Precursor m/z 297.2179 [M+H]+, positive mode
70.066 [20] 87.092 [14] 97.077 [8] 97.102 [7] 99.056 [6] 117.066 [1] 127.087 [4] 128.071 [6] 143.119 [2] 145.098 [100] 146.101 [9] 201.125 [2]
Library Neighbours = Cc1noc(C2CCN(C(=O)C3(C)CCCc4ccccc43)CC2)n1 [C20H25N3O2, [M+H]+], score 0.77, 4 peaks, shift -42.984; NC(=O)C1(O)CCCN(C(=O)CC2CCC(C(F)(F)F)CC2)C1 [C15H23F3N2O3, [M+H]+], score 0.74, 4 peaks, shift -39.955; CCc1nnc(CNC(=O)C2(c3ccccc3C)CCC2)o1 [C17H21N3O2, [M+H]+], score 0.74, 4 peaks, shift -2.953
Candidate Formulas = C13H29FN2O4 (-1.7 ppm), C16H28N2O3 (+2.1 ppm), C10H29N6O2P (+5.6 ppm); 10 CHNOPSFCl formulas within 10 ppm
Formula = C16H28N2O3
Smiles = CCC(=O)N1CCC(NC(=O)COC2CCCC(C)C2)C1
Instrument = Bruker timsTOF Pro 2
Collision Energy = 40 eV
Ccs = 182.2
